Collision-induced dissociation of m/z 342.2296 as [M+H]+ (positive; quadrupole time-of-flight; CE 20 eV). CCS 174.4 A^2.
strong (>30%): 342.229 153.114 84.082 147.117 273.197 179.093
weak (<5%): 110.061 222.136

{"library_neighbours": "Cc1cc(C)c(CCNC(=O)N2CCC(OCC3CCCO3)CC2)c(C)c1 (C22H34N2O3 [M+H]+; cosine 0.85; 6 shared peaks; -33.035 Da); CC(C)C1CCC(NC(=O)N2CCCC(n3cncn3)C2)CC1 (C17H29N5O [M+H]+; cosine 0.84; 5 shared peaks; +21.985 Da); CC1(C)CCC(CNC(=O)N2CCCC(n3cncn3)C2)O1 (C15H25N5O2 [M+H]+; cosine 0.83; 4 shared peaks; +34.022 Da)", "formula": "C19H27N5O", "precursor_ion": "C19H28N5O+", "fragments": "273.197 C17H25N2O+; 179.093 C8H11N4O+; 153.114 C7H13N4+; 147.117 C11H15+; 84.082 C5H10N+", "name": "4-(1H-1,2,4-triazol-1-yl)-N-[2-(2,4,6-trimethylphenyl)ethyl]piperidine-1-carboxamide", "smiles": "Cc1cc(C)c(CCNC(=O)N2CCC(n3cncn3)CC2)c(C)c1"}
